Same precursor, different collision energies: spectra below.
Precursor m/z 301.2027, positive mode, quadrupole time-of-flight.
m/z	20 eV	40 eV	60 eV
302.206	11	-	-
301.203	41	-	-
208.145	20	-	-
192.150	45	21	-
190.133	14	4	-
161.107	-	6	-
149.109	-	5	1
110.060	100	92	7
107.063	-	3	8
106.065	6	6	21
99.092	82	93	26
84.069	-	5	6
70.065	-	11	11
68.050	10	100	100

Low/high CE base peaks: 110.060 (C6H8NO+) / 68.050 (C4H6N+).
1. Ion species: [M+H]+
2. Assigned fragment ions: 208.145 C11H18N3O+; 192.150 C11H18N3+; 190.133 C11H16N3+; 110.060 C6H8NO+; 106.065 C7H8N+; 99.092 C5H11N2+; 70.065 C4H8N+; 68.050 C4H6N+
3. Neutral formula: C17H24N4O
4. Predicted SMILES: Cc1noc(C)c1CN1CCN(CCc2ccncc2)CC1
